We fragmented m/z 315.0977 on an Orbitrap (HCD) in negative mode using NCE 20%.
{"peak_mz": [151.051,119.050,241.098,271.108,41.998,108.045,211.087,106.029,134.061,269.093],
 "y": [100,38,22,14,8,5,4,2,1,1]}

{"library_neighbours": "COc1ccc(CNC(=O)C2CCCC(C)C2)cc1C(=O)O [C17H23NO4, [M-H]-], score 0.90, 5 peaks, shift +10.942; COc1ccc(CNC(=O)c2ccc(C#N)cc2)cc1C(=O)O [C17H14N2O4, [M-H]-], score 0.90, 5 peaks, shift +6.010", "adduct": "[M-H]-", "neutral_mass": "316.1059", "candidate_formulas": "C16H16N2O5 (-3.0 ppm), C12H12F4N6 (-3.1 ppm), C10H21ClN2O7 (+3.9 ppm); 27 CHNOPSFCl formulas within 5 ppm", "formula": "C16H16N2O5", "fragments": "271.108 C15H15N2O3-, 241.098 C14H13N2O2-, 211.087 C13H11N2O-, 151.051 C7H7N2O2-, 119.050 C8H7O-, 108.045 C6H6NO-, 41.998 CNO-", "diagnostic_ions": "41.998 = cyanate", "smiles": "COc1ccc(C(=O)NCc2ccc(OC)c(C(=O)O)c2)cn1"}
